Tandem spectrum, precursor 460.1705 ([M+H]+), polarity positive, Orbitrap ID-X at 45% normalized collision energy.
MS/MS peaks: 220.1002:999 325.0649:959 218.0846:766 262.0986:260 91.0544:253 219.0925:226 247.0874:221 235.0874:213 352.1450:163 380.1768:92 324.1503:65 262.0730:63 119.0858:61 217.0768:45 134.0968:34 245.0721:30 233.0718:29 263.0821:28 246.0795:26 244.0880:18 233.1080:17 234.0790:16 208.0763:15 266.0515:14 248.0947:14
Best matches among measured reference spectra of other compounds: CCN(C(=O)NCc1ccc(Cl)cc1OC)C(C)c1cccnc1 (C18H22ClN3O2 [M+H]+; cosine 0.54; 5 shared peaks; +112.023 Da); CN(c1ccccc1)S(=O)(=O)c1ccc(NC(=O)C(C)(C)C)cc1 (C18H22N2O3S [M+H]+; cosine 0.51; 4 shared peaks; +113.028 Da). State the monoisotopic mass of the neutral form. 459.1617. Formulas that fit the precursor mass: C17H26ClN7O6 (-0.2 ppm), C26H25N3O3S (+3.4 ppm), C25H27ClFNO4 (+4.3 ppm); 116 CHNOPSFCl formulas within 5 ppm. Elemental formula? C26H25N3O3S. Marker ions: 91.0544 = benzyl/tropylium. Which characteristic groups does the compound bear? amide; sulfonamide; benzene ring; pyridine. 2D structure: CCC(NC(=O)c1c(NS(C)(=O)=O)c(-c2ccccc2)nc2ccccc12)c1ccccc1. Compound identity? Pavinetant.
